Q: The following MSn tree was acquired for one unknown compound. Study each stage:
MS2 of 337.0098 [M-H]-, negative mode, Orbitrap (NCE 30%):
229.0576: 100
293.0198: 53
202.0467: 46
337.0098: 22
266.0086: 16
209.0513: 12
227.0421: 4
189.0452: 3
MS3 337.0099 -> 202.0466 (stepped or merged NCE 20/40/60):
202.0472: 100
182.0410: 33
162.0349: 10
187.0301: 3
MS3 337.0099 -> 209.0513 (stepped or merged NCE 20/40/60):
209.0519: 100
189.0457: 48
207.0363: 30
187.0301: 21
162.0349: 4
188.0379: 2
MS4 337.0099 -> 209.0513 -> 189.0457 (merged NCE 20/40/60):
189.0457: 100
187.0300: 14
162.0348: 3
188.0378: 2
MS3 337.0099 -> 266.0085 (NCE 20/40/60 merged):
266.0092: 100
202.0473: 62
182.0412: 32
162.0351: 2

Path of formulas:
C14H7F2N2O4S- -(C2HNO2)-> C12H6F2NO2S-
FORMULA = C14H8F2N2O4S
SMILES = N#Cc1ccccc1S(=O)(=O)Nc1cc(F)c(F)cc1C(=O)O
